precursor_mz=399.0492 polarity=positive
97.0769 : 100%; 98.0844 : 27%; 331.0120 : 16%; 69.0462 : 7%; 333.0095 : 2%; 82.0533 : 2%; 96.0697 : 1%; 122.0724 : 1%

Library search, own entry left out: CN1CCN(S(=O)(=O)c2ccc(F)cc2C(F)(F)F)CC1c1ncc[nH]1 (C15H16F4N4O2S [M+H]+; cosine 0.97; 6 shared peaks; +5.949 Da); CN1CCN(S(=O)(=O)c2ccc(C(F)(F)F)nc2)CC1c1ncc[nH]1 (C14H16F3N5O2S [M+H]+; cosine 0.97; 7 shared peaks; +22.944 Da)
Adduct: [M+H]+
Neutral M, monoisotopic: 398.0412
Molecular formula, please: C15H19BrN4O2S
Elucidated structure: Brc1cccc(S(=O)(=O)N2CCN(C)C(c3ncc[nH]3)C2)c1C
Instrument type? Bruker timsTOF Pro 2
Energy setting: 40 eV
Collision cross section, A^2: 179.3
